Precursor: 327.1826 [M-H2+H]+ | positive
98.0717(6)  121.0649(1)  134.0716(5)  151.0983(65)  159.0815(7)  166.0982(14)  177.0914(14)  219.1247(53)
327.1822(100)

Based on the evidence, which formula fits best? C18H24N4O2. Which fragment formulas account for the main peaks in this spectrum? 177.0914 C11H13O2+, 159.0815 C11H11O+, 151.0983 C7H11N4+, 134.0716 C7H8N3+. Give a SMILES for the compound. COc1ccc(CNC2CCCN(c3cccnn3)C2)c(OC)c1. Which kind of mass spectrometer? Bruker timsTOF Pro 2. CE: 20 eV. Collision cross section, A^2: 177.6.
